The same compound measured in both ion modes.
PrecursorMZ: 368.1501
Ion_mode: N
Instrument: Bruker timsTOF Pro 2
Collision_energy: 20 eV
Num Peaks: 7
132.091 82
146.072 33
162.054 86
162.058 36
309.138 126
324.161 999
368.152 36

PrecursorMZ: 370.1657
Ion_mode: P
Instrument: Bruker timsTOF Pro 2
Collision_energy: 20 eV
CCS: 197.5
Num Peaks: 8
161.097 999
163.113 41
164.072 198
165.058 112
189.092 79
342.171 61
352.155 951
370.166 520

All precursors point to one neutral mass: 369.1574 from 368.1501 as [M-H]-, 369.1584 from 370.1657 as [M+H]+.
FORMULA	C21H23NO5
FRAGMENTS	from the [M+H]+ precursor, 352.155 C21H22NO4+, 189.092 C12H13O2+, 165.058 C12H7N+, 164.072 C9H10NO2+, 161.097 C11H13O+
SMILES	COc1cc(C2(C(=O)NCc3ccc(C(=O)O)c(OC)c3)CC2)ccc1C
